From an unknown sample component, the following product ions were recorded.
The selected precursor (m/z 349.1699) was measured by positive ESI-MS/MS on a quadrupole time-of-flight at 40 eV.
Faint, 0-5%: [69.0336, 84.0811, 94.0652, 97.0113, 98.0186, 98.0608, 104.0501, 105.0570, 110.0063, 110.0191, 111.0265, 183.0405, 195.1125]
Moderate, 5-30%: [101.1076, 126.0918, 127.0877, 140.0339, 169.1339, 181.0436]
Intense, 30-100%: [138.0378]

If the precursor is [M+H]+, then M = 349.1699 - 1.0073 = 348.1626 Da.
Tolerance 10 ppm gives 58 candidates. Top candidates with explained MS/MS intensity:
C14H25FN4O3S -1.5 ppm, 93%
C17H24N4O2S +1.8 ppm, 93%
C15H29N2O3PS -2.9 ppm, 91%
C16H29ClN2O2S -3.5 ppm, 77%
C10H21FN10OS +6.2 ppm, 91%
Tied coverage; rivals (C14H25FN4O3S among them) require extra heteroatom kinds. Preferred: C17H24N4O2S, +1.8 ppm, RDBE 8.
Interpretation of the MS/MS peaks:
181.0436 C8H9N2OS+, loss of C9H16N2O
169.1339 C9H17N2O+, loss of C8H8N2OS
138.0378 C7H8NS+, loss of C10H17N3O2
126.0918 C7H12NO+, loss of C10H13N3OS
101.1076 C5H13N2+, loss of C12H12N2O2S
Annotation: C(=O)(C1CC1)N1CCCN(C(=O)NCc2nc(C3CC3)cs2)CC1, C17H24N4O2S
